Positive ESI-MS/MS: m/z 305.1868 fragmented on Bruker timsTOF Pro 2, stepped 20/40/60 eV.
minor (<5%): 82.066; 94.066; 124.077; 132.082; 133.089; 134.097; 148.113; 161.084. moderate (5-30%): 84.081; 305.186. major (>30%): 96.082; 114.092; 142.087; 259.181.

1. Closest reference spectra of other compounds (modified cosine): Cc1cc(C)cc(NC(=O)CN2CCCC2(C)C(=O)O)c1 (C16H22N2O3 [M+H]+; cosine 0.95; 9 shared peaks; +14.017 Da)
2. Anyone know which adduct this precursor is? [M+H]+
3. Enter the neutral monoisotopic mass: 304.1787
4. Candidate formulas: C14H25FN2O4 (-1.0 ppm), C17H24N2O3 (+2.7 ppm), C15H21FN6 (-5.4 ppm); 16 CHNOPSFCl formulas within 10 ppm
5. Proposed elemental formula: C17H24N2O3
6. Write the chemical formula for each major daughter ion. 259.181 C16H23N2O+; 142.087 C7H12NO2+; 114.092 C6H12NO+; 96.082 C6H10N+; 84.081 C5H10N+
7. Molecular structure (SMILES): Cc1cc(C)c(NC(=O)CN2CCCC2(C)C(=O)O)c(C)c1
